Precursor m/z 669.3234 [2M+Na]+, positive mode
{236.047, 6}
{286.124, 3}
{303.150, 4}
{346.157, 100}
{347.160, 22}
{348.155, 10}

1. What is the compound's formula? C16H25N3O2S
2. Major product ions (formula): 303.150 C15H24N2NaOS+
3. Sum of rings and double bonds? 6
4. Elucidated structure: CC1CCC(C)(NC(=O)CC(NC(N)=O)c2cccs2)CC1
5. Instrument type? Bruker timsTOF Pro 2
6. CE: 60 eV
7. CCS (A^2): 260.7
